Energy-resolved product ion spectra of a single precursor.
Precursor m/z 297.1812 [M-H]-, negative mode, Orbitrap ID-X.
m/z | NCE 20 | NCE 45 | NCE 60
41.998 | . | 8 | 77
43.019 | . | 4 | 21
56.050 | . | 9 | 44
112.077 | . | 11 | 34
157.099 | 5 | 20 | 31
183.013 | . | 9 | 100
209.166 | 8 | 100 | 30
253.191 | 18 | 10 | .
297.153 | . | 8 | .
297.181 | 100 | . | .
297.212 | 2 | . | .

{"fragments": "253.191 C14H25N2O2-; 209.166 C12H21N2O-; 157.099 C7H13N2O2-; 112.077 C6H10NO-; 56.050 C3H6N-; 43.019 C2H3O-; 41.998 CNO-", "formula": "C15H26N2O4", "smiles": "C1CCN(C(=O)C2C(C)OC(C)C2C)CCN1CC(=O)O"}
